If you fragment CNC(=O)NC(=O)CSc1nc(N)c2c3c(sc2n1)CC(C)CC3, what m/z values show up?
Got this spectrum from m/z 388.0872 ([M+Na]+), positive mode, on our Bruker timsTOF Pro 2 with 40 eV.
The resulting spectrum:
strong (above 30% of base peak): 264.063 [C12H14N3S2+] 292.059 [C13H14N3OS2+] | medium (5-30%): 205.080 314.040 [C13H13N3NaOS2+]
Ion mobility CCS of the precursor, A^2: 198.3
